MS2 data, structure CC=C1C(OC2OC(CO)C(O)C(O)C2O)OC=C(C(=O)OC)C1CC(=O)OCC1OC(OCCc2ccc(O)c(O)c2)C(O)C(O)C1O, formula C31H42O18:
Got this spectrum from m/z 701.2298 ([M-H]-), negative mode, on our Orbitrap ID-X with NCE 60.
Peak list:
(59.013,999)
(68.998,123)
(71.013,493)
(89.024,513)
(93.034,169)
(95.013,191)
(101.024,580)
(111.008,100)
(113.024,209)
(119.034,146)
(121.029,223)
(135.044,963)
(139.003,99)
(149.024,108)
(315.108,258)
